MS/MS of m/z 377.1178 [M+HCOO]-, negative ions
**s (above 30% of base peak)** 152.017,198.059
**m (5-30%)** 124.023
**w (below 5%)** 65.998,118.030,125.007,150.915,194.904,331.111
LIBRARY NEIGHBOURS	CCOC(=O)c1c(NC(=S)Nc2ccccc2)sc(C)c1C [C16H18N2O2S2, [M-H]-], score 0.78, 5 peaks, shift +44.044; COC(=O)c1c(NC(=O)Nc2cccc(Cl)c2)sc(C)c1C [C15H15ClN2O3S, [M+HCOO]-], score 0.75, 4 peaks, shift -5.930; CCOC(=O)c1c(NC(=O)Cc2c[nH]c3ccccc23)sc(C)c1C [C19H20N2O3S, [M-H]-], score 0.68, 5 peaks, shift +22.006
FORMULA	C17H20N2O3S
GROUPS	ester, urea, benzene ring, thiophene
SMILES	c1(NC(=O)Nc2sc(C)c(C)c2C(=O)OCC)ccccc1C
INSTRUMENT	Orbitrap ID-X, MSn scans merged into one pseudo-MS2
COLLISION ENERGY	merged NCE 20/30/40/60
